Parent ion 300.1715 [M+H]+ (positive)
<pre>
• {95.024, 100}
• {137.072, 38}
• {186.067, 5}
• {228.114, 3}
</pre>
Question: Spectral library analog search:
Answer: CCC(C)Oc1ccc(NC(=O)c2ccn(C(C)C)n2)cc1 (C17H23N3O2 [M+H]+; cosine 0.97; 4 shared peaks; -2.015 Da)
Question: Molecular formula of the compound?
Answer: C17H21N3O2
Question: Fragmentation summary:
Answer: 228.114 C13H14N3O+, 186.067 C10H8N3O+, 137.072 C7H9N2O+, 95.024 C4H3N2O+
Question: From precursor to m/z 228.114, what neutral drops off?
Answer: C4H8O
Question: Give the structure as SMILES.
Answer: CC(C)n1ccc(C(=O)Nc2ccc(OCC3CC3)cc2)n1
Question: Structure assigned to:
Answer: N-[4-(cyclopropylmethoxy)phenyl]-1-(propan-2-yl)-1H-pyrazole-3-carboxamide
Question: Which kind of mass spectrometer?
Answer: Bruker timsTOF Pro 2
Question: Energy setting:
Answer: 40 eV
Question: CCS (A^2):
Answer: 181.6
